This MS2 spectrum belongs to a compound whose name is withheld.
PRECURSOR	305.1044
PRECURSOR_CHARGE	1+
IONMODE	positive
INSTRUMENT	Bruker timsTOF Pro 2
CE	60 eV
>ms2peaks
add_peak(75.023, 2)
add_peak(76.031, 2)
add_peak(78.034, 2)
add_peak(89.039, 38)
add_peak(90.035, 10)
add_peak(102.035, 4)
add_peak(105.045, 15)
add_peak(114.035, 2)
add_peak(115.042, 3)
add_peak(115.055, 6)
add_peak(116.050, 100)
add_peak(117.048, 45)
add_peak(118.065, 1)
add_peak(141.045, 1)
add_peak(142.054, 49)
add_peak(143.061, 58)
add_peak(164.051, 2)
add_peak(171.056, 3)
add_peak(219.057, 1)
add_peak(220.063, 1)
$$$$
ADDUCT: [M+H]+
NEUTRAL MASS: 304.0960
FRAGMENTS: 143.061 C9H7N2+; 142.054 C9H6N2+; 105.045 C6H5N2+; 102.035 C7H4N+; 90.035 C6H4N+; 89.039 C7H5+
FORMULA: C17H12N4O2
NAME: N-(5-cyano-2-hydroxyphenyl)-3-(1H-pyrazol-1-yl)benzamide
SMILES: N#Cc1ccc(O)c(NC(=O)c2cccc(-n3cccn3)c2)c1
